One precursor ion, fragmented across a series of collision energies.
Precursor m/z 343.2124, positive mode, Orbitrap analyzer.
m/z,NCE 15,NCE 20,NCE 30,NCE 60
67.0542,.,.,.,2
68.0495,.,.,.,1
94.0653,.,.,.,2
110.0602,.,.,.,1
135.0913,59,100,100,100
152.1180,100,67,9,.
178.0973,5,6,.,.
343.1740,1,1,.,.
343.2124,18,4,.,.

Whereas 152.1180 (C8H14N3+) is the most intense fragment under gentle conditions, 135.0913 (C8H11N2+) prevails under harsh ones.
Which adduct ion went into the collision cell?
[M+H]+
Fragmentation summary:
152.1180 C8H14N3+; 135.0913 C8H11N2+
Q: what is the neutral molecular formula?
C19H26N4O2
Inferred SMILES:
CCCCOc1ccc(NC(=O)NCc2cc(C3CC3)n(C)n2)cc1
